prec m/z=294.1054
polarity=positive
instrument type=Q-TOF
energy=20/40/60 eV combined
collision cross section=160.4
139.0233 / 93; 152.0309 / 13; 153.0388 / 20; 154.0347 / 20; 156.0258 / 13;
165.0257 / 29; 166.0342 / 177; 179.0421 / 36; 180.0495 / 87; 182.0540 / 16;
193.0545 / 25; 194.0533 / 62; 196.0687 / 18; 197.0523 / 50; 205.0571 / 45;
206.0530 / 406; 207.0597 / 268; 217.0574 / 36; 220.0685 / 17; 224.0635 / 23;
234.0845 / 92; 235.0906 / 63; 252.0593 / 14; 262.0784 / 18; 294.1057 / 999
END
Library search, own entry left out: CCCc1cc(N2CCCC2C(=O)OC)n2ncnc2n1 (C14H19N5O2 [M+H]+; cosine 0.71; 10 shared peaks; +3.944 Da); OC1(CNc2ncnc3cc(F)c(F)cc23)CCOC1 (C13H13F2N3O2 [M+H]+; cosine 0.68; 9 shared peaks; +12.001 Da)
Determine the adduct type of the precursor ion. [M+H]+
Which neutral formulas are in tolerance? C9H19N5O2S2 (+0.4 ppm), C14H13F2N3O2 (+1.8 ppm), C11H20ClN3O2S (+5.6 ppm), C7H18F3N5S2 (+8.7 ppm); 34 CHNOPSFCl formulas within 10 ppm
Molecular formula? C14H13F2N3O2
SMILES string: COC(=O)C1CCCN1c1ncnc2cc(F)c(F)cc12
